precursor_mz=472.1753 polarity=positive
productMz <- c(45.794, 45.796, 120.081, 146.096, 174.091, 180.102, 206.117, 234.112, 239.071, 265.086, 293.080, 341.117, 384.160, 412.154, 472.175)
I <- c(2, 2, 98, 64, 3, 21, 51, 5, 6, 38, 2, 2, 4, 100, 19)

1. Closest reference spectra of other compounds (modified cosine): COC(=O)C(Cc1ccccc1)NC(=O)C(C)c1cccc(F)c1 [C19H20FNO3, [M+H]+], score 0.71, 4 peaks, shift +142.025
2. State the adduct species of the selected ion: [M+H]+
3. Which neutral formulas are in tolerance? C16H32Cl2N7O3P (-0.2 ppm), C28H25NO6 (-0.3 ppm), C24H29F4NS2 (+0.6 ppm), C17H35ClN5O2PS2 (+4.7 ppm); 128 CHNOPSFCl formulas within 5 ppm
4. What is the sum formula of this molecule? C28H25NO6
5. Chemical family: Phenylpropanoids and polyketides / Neoflavonoids
6. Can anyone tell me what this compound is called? EiM07-19709
7. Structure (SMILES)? COC(=O)C(Cc1ccccc1)NC(=O)C(C)Oc1ccc2c(-c3ccccc3)cc(=O)oc2c1
8. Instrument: Orbitrap ID-X
9. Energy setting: NCE 20
